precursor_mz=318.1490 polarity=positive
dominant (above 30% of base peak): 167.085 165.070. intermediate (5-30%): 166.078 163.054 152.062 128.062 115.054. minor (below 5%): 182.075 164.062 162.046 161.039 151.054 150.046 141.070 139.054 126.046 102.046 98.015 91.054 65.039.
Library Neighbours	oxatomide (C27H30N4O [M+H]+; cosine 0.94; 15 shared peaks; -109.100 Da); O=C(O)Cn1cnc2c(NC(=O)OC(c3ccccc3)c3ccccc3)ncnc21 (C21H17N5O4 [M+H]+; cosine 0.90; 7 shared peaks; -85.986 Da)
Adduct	[M+H]+
Neutral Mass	317.1416
Formula	C21H19NO2
Groups	carboxylic acid, secondary amine, benzene ring
Smiles	O=C(O)c1ccc(CNCc2ccc(-c3ccccc3)cc2)cc1
Instrument	Orbitrap ID-X, MSn scans merged into one pseudo-MS2
Collision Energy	merged NCE 15/20/40/60
